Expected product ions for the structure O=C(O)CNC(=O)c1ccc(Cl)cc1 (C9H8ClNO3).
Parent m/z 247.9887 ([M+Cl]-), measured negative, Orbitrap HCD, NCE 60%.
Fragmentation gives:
111.0003:100[C6H4Cl-] 120.0449:35[C7H6NO-] 132.0449:23[C8H6NO-]
